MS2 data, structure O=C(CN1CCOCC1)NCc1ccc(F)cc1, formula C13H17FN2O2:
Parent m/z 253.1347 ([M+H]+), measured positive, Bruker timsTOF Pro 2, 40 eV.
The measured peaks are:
strong (>30%): 100.0761 [C5H10NO+]
medium (5-30%): 70.0657 [C4H8N+] 109.0452 [C7H6F+]
weak (<5%): 72.0813 [C4H10N+] 83.0295
CCS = 161.4
